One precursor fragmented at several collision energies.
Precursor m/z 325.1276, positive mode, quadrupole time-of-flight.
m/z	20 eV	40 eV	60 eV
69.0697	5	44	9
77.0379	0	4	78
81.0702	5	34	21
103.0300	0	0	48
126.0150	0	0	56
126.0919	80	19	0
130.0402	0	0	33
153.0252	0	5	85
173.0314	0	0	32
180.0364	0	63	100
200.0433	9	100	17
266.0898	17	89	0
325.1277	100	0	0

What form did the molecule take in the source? [M+H-H2O]+. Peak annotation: 266.0898 C13H11F3N3+, 200.0433 C8H5F3N3+, 180.0364 C8H4F2N3+, 173.0314 C7H4F3N2+, 153.0252 C7H3F2N2+, 130.0402 C7H4N3+, 126.0150 C6H2F2N+, 81.0702 C6H9+. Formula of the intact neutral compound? C15H17F3N4O2. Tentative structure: CNC(=O)CC1(O)CCCN(c2nc(C(F)(F)F)ccc2C#N)C1.
